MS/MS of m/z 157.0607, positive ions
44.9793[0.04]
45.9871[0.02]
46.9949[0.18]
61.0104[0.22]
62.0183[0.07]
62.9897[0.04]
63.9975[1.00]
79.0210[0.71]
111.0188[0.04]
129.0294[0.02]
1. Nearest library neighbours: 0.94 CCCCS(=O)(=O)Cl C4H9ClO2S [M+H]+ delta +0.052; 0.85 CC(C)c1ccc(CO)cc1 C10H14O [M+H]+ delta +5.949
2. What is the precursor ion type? [M+H]+
3. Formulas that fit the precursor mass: C6H8N2O3 (-0.4 ppm), C4H10F2N2S (+0.9 ppm)
4. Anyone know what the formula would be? C6H8N2O3
5. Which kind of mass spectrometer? Orbitrap ID-X
6. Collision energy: 60% (normalized)
